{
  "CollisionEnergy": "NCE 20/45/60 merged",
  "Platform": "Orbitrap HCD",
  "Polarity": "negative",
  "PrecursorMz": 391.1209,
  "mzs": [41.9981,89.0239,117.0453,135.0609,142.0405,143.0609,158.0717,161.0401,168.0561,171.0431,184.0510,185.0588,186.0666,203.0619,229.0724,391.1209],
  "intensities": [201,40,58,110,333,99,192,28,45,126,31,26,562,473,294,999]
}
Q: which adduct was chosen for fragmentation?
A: [M-H]-
Q: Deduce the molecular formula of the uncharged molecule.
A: C21H17FN4O3
Q: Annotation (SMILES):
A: CC1(c2cccc(-c3noc(C4CC4c4ccc(F)cc4)n3)c2)NC(=O)NC1=O
